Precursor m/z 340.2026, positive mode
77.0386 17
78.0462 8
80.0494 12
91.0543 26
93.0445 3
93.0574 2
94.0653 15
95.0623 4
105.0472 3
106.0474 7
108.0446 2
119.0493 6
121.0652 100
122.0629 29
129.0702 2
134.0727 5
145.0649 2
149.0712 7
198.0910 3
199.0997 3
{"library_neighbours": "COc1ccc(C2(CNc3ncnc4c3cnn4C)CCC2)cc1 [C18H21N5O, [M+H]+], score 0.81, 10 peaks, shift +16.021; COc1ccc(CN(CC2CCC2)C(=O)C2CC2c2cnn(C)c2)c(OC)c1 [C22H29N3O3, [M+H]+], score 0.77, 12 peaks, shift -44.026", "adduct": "[M+H]+", "candidate_formulas": "C20H25N3O2 (+1.9 ppm), C12H29N5O4S (+3.8 ppm), C14H27F2N3O4 (-4.8 ppm), C13H30FN5S2 (+7.8 ppm), C15H23F2N7 (-8.8 ppm); 29 CHNOPSFCl formulas within 10 ppm", "formula": "C20H25N3O2", "precursor_ion": "C20H26N3O2+", "groups": "amide, methoxy, benzene ring, pyrazole", "smiles": "COc1ccc(C2(CNC(=O)c3cn(C)nc3C3CC3)CCC2)cc1", "instrument": "Bruker timsTOF Pro 2", "collision_energy": "60 eV", "ccs": "183.3"}
